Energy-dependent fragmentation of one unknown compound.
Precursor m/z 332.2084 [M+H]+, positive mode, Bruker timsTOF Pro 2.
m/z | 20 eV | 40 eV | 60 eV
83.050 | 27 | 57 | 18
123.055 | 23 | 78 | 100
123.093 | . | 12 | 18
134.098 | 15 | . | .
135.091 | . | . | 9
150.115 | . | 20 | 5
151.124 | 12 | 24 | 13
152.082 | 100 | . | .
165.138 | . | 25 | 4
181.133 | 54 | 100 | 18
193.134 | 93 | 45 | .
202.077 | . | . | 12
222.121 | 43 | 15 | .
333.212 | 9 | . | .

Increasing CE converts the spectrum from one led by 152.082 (C7H10N3O+) to one led by 123.055 (C6H7N2O+).
fragments	193.134 C11H17N2O+; 181.133 C10H17N2O+; 165.138 C10H17N2+; 152.082 C7H10N3O+; 151.124 C9H15N2+; 150.115 C9H14N2+; 134.098 C9H12N+; 123.093 C7H11N2+
formula	C17H25N5O2
smiles	CCc1cc(C(=O)NCC2CCOC2c2c(C)nn(C)c2C)[nH]n1
name	3-ethyl-N-{[(2S,3R)-2-(1,3,5-trimethyl-1H-pyrazol-4-yl)oxolan-3-yl]methyl}-1H-pyrazole-5-carboxamide
